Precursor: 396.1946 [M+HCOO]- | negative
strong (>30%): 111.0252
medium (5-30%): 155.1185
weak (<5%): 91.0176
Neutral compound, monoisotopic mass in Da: 351.1958
Which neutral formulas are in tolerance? C19H30NO3P (+0.2 ppm), C18H26FN3O3 (+1.6 ppm), C13H30ClN7S (-2.3 ppm), C11H29N9S2 (-6.7 ppm), C15H30FN3O3S (-8.0 ppm); 33 CHNOPSFCl formulas within 10 ppm
MolecularFormula: C18H26FN3O3
Fragmentation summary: 155.1185 C8H15N2O-; 111.0252 C6H4FO-
Substructure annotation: amide, urea, benzene ring, piperidine, aryl fluoride
Translate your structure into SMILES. CCNC(=O)C1CCCN(C(=O)NC(C)COc2ccc(F)cc2)C1
MS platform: Bruker timsTOF Pro 2
Which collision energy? 40 eV
Collision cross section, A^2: 196.1
